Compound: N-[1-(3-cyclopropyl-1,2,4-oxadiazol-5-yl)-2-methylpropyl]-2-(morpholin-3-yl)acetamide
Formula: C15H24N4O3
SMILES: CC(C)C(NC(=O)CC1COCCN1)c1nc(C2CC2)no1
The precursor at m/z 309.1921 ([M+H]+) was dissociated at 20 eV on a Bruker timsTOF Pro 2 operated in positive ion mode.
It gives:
Ion m/z: 72.0816 86.0605 114.0922 165.1034 182.1297 224.1399 248.1404 309.1923
rel. int.: 4 83 10 9 31 91 2 100
ion: [C4H10N+] [C4H8NO+] [C6H12NO+] [C9H13N2O+] [C9H16N3O+] [C11H18N3O2+] [C13H18N3O2+] [C15H25N4O3+]
Collision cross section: 180.8
